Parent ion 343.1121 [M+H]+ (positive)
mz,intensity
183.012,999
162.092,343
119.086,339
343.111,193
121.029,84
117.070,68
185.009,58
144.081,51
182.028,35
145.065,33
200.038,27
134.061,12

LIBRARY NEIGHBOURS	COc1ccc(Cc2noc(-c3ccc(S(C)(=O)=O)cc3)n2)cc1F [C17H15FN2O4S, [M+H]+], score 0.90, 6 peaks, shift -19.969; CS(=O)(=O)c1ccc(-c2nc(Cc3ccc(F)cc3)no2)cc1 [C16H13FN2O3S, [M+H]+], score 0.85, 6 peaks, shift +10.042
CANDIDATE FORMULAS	C17H23ClO3S (-2.4 ppm), C18H18N2O3S (+3.0 ppm), C16H20F2N2S2 (+3.6 ppm), C17H20ClFO4 (+4.1 ppm); 90 CHNOPSFCl formulas within 10 ppm
FORMULA	C18H18N2O3S
FRAGMENTS	119.086 C9H11+, 117.070 C9H9+
RDBE	11
SMILES	CCc1ccccc1Cc1noc(-c2ccc(S(C)(=O)=O)cc2)n1
INSTRUMENT	Bruker timsTOF Pro 2
COLLISION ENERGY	20 eV
CCS	186.0
